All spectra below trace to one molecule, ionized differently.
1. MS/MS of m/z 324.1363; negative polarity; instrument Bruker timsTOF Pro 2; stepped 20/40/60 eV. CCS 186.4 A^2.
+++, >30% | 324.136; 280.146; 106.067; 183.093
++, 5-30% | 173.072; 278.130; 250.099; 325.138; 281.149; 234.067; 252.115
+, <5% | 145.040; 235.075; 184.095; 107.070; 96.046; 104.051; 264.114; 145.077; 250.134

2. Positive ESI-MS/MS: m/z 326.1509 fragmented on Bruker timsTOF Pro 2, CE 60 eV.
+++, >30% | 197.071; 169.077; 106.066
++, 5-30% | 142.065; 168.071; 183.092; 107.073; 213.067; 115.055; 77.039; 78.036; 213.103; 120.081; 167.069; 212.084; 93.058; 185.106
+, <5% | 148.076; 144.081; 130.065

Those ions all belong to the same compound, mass 325.1436 from 324.1363 as [M-H]-, 325.1436 from 326.1509 as [M+H]+.
What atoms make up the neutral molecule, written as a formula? C18H19N3O3
Annotate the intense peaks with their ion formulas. from the [M-H]- precursor, 280.146 C17H18N3O-, 278.130 C17H16N3O-, 183.093 C12H11N2-, 173.072 C10H9N2O-, 106.067 C7H8N-
Structure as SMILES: O=C(O)C1CCCN1C(=O)c1ccc(N(C)c2ccccc2)nc1
